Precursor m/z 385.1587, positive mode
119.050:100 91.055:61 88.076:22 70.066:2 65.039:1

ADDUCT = [M+H]+
NEUTRAL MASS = 384.1508
CANDIDATE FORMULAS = C14H30ClN4O2PS (-0.4 ppm), C21H24N2O3S (+1.7 ppm), C13H28N4O5S2 (+3.4 ppm), C13H25FN4O6S (+9.2 ppm); 112 CHNOPSFCl formulas within 10 ppm
FORMULA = C21H24N2O3S
FRAGMENTS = 119.050 C8H7O+, 91.055 C7H7+, 88.076 C4H10NO+
GROUPS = amide; benzene ring; morpholine; thiophene
SMILES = Cc1ccc(C(=O)Nc2sc3c(c2C(=O)N2CCOCC2)CCCC3)cc1
INSTRUMENT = Bruker timsTOF Pro 2
COLLISION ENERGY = 60 eV
CCS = 195.3
